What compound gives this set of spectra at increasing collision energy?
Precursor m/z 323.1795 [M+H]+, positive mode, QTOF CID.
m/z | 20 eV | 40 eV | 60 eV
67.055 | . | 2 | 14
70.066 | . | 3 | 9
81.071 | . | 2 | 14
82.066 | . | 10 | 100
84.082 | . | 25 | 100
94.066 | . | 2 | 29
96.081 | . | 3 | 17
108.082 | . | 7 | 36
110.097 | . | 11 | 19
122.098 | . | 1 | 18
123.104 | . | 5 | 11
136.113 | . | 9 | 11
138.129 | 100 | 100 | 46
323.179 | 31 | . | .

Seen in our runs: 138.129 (C9H16N+) tops the low-energy scan, 84.082 (C5H10N+) tops the high-energy scan.
Assign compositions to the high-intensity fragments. 138.129 C9H16N+; 136.113 C9H14N+; 123.104 C8H13N+; 122.098 C8H12N+; 110.097 C7H12N+; 108.082 C7H10N+; 96.081 C6H10N+; 94.066 C6H8N+
Neutral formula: C17H26N2O2S
Identify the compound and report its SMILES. C=C(C)CN1CCC(Nc2ccc(S(=O)(=O)CC)cc2)CC1
